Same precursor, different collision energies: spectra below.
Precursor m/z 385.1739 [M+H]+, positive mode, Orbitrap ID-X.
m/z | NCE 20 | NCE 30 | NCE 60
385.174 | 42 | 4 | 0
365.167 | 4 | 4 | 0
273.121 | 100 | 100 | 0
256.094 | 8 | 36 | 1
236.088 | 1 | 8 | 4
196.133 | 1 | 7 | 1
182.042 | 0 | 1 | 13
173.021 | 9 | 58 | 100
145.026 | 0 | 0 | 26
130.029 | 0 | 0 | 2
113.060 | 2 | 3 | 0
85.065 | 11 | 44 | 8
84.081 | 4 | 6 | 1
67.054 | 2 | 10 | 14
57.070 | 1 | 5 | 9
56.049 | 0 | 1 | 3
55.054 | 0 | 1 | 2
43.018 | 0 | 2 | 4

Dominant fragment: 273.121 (C13H16F3N2O+) at low energy, 173.021 (C8H4F3O+) at high energy.
- Annotate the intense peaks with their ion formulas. 273.121 C13H16F3N2O+, 256.094 C13H13F3NO+, 182.042 C9H6F2NO+, 173.021 C8H4F3O+, 145.026 C7H4F3+, 85.065 C5H9O+, 67.054 C5H7+
- Which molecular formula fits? C19H23F3N2O3
- Compound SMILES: O=C(NC1CCN(C(=O)c2ccccc2C(F)(F)F)CC1)C1CCOCC1
